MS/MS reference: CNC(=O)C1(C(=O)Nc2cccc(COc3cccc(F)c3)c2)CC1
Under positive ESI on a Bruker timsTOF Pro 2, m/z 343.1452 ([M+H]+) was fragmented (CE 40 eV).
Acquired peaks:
| m/z | rel. int. | ion |
|---|---|---|
| 69.033 | 39 | C4H5O+ |
| 97.029 | 6 |  |
| 106.065 | 7 | C7H8N+ |
| 126.055 | 100 | C6H8NO2+ |
| 132.045 | 24 | C8H6NO+ |
| 134.060 | 10 | C8H8NO+ |
| 144.045 | 8 |  |
| 144.081 | 8 | C10H10N+ |
| 156.081 | 8 | C11H10N+ |
| 172.076 | 22 | C11H10NO+ |
| 182.061 | 12 |  |
| 184.076 | 26 | C12H10NO+ |
| 200.071 | 40 | C12H10NO2+ |
| 202.087 | 62 | C12H12NO2+ |
| 213.103 | 14 | C13H13N2O+ |
| 214.110 | 22 | C13H14N2O+ |
